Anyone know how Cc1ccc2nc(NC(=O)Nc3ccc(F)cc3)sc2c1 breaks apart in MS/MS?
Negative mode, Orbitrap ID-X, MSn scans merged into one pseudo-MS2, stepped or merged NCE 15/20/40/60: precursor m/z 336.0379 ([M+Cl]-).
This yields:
mass=300.060;height=26[C15H11FN3OS-]  mass=163.033;height=100  mass=136.023;height=6[C7H6NS-]
